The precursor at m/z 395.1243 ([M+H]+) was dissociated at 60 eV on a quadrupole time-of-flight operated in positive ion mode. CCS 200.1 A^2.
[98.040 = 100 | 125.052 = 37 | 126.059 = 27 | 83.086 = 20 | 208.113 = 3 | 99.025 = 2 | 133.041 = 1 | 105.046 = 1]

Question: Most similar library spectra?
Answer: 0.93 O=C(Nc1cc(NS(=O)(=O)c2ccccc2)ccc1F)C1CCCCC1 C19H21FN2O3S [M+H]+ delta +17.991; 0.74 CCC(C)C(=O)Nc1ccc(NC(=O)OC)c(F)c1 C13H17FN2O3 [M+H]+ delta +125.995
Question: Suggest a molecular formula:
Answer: C19H20F2N2O3S
Question: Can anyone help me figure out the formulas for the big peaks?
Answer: 208.113 C12H15FNO+, 83.086 C6H11+
Question: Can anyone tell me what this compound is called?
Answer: N-[2-fluoro-5-(3-fluorobenzenesulfonamido)phenyl]cyclohexanecarboxamide
Question: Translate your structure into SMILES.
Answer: O=C(Nc1cc(NS(=O)(=O)c2cccc(F)c2)ccc1F)C1CCCCC1
